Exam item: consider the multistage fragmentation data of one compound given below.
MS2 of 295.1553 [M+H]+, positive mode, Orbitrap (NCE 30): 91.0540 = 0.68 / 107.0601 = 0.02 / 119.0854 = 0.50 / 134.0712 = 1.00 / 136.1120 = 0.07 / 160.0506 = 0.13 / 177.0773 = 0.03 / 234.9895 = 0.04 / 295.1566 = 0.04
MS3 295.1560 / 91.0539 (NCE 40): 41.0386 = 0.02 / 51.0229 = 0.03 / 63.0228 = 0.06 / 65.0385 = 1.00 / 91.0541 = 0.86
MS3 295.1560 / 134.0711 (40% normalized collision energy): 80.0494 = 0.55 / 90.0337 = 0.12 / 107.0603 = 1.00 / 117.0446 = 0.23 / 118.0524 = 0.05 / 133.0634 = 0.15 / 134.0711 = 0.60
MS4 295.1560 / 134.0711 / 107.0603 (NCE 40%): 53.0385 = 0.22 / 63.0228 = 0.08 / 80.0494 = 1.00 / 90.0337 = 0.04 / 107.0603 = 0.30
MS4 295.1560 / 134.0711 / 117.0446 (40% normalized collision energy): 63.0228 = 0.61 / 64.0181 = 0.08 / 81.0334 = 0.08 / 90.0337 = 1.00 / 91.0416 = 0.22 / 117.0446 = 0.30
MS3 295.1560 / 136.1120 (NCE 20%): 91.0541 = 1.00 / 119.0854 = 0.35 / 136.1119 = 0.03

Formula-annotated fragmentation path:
C17H19N4O+, minus C10H12N4O gives C7H7+
C17H19N4O+, minus C10H11NO gives C7H8N3+, minus CHN gives C6H7N2+
C17H19N4O+, minus C10H11NO gives C7H8N3+, minus H3N gives C7H5N2+
C17H19N4O+, minus C8H5N3O gives C9H14N+
1. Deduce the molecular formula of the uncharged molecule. C17H18N4O
2. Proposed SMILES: CC(CNC(=O)Nc1ccc2[nH]ncc2c1)c1ccccc1
